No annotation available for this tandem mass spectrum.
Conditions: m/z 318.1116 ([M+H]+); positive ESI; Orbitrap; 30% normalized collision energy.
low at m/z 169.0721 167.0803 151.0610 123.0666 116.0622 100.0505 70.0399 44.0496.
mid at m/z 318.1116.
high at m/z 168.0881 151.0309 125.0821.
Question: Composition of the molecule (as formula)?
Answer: C15H16ClN5O
Question: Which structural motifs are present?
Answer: urea, benzene ring, aryl chloride
Question: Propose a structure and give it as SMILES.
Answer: O=C(NC1CCc2c(Cl)cccc21)N1CCn2cnnc2C1
